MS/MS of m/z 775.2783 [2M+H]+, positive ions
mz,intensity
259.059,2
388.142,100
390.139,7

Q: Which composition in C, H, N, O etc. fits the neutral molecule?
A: C20H22ClN3O3
Q: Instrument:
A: Bruker timsTOF Pro 2
Q: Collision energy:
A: 20 eV
Q: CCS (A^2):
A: 278.5
